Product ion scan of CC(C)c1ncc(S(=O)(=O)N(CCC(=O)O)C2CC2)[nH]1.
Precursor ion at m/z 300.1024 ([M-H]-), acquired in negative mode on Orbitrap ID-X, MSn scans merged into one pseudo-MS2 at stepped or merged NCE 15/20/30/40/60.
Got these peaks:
m/z, 相対強度, 帰属
41.998, 62, 
52.019, 50, C3H2N-
54.035, 39, C3H4N-
64.007, 83, C3N2-
65.014, 903, C3HN2-
77.965, 48, 
82.030, 44, C4H4NO-
108.069, 885, C6H8N2-
109.041, 565, 
109.077, 235, C6H9N2-
124.064, 616, 
164.119, 75, 
172.031, 854, C6H8N2O2S-
173.039, 48, C6H9N2O2S-
228.081, 999, C9H14N3O2S-
300.102, 205, C12H18N3O4S-
